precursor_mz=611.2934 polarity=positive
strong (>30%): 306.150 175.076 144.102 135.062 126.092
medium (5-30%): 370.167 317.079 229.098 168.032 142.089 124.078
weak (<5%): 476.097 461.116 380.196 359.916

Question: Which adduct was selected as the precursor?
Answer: [2M+H]+
Question: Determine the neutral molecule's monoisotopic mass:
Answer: 305.1427
Question: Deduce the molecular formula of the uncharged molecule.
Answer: C17H20FNO3
Question: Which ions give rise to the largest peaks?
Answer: 306.150 C17H21FNO3+, 144.102 C7H14NO2+, 126.092 C7H12NO+
Question: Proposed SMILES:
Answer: CC1CN(C(=O)CC=Cc2ccc(F)cc2)CCC1C(=O)O
Question: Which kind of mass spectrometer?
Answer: Bruker timsTOF Pro 2
Question: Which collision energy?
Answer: 60 eV
Question: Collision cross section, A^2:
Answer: 247.2
